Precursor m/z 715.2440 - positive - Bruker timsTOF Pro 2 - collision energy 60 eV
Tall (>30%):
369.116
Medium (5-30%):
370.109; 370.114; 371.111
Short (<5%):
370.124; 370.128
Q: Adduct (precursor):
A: [2M+Na]+
Q: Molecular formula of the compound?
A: C17H19FN4OS
